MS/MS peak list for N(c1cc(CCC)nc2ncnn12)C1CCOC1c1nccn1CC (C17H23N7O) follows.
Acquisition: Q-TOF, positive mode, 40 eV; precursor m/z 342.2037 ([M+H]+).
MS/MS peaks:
{"mass": [109.0767, 123.0923, 135.0922, 137.0730, 137.1080, 147.0925, 165.1031, 228.1503, 240.1502, 258.1609, 324.1937],
 "i": [23, 12, 14, 55, 40, 11, 76, 29, 100, 31, 20],
 "assignment": ["C6H9N2+", "C7H11N2+", "C8H11N2+", "C7H9N2O+", "C8H13N2+", "C9H11N2+", "C9H13N2O+", "", "", "", "C17H22N7+"]}
Ion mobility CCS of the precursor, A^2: 184.1
